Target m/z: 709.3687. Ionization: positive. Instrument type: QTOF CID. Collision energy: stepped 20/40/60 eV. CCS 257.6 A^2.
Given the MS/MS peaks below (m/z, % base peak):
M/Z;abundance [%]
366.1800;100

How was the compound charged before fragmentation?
[2M+Na]+
Molecular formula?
C19H25N3O3
